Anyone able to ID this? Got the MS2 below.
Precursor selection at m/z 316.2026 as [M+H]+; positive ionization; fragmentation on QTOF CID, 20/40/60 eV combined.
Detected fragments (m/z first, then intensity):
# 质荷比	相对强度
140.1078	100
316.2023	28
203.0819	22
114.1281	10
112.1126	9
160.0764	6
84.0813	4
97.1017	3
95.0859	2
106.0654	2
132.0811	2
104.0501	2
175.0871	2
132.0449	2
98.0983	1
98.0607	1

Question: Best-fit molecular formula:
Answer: C18H25N3O2
Question: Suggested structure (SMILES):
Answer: CCC1CCCCN1C(=O)NC1CCN(c2ccccc2)C1=O
